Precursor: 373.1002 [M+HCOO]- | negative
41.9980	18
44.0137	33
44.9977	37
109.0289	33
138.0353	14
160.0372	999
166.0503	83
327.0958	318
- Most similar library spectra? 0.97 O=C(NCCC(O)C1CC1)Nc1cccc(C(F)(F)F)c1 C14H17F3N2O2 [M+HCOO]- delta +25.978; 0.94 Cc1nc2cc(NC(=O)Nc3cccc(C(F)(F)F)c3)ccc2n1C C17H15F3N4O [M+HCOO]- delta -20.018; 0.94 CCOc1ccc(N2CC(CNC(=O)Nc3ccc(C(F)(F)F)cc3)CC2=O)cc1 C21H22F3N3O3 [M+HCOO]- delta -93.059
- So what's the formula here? C15H15F3N2O3
- SMILES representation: O=C(NCCC(O)c1ccco1)Nc1ccc(C(F)(F)F)cc1
- Instrument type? Orbitrap ID-X
- Energy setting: NCE 15/20/60 merged
